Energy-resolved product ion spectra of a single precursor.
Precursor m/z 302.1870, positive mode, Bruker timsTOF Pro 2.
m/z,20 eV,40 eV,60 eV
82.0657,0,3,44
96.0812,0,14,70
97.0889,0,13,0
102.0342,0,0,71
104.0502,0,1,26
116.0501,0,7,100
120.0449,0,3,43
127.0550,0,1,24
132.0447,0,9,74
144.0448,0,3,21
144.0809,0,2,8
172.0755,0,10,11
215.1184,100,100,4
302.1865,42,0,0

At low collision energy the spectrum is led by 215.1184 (C13H15N2O+); at high energy, 116.0501 (C8H6N+) takes over.
Adduct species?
[M+H]+
For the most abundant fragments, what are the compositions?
215.1184 C13H15N2O+; 172.0755 C11H10NO+; 144.0448 C9H6NO+; 132.0447 C8H6NO+; 127.0550 C10H7+; 120.0449 C7H6NO+; 116.0501 C8H6N+; 104.0502 C7H6N+
Chemical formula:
C17H23N3O2
Identity:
3-[4-(3-cyanophenoxy)piperidin-1-yl]-N,N-dimethylpropanamide
Enter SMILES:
CN(C)C(=O)CCN1CCC(Oc2cccc(C#N)c2)CC1
